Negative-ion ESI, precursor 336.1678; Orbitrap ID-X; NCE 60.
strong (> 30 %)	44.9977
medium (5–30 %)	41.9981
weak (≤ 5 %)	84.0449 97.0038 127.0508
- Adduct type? [M+HCOO]-
- Write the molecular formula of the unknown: C14H21N5O2
- Groups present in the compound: urea, pyrazole
- Which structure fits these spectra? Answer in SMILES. CCc1onc(C)c1NC(=O)NCc1c(C)nn(C)c1C
